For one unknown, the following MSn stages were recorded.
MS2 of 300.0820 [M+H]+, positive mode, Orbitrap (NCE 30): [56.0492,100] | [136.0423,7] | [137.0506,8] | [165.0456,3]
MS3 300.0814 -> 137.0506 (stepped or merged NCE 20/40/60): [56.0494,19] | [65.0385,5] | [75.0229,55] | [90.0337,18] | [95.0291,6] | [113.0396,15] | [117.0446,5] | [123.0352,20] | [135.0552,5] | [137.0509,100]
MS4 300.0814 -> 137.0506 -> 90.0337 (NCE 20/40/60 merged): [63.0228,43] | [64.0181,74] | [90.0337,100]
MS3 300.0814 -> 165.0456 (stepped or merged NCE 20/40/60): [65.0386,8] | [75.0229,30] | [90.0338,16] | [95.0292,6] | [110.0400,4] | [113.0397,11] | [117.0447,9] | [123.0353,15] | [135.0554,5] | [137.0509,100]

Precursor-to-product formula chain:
C12H15FN3O3S+ -(C5H9NO3S)-> C7H6FN2+ -(CH2FN)-> C6H4N+
C12H15FN3O3S+ -(C4H9NO2S)-> C8H6FN2O+
Question: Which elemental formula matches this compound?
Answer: C12H14FN3O3S
Question: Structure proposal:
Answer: CS(=O)(=O)CCC(N)c1nc(-c2ccccc2F)no1
